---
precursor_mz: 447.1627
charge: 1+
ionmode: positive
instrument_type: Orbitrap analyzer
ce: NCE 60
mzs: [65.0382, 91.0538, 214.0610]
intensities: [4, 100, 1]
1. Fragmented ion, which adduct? [M+H]+
2. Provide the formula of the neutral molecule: C25H20F2N4O2
3. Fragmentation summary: 91.0538 C7H7+
4. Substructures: amide, lactam, benzene ring, imidazole, aryl fluoride
5. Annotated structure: O=C(NCc1ccc(F)cc1F)c1ccc2c(c1)nc1n2CCN(Cc2ccccc2)C1=O
6. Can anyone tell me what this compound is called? 2-benzyl-N-(2,4-difluorobenzyl)-1-oxo-1,2,3,4-tetrahydropyrazino[1,2-a]benzimidazole-8-carboxamide
